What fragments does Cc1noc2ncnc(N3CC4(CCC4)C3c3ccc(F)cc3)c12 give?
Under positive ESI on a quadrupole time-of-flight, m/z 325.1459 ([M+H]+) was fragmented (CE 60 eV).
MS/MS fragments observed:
**Major** 82.029,93.045,107.025,109.045 [C7H6F+],133.046 [C9H6F+],146.054 [C10H7F+]
**Moderate** 127.055 [C10H7+],147.060 [C10H8F+]
CCS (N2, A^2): 174.6
